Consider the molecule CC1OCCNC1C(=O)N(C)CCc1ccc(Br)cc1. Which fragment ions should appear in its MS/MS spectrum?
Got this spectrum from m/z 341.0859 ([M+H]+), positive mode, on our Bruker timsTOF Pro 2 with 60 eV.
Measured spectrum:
Intense [above 30% of base peak]:
100.0762 [C5H10NO+], 104.0625 [C8H8+]
Moderate [5-30%]:
82.0662 [C5H8N+], 182.9813 [C8H8Br+], 103.0546 [C8H7+], 72.0818 [C4H10N+], 80.0505 [C5H6N+], 78.0474 [C6H6+]
CCS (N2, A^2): 162.6
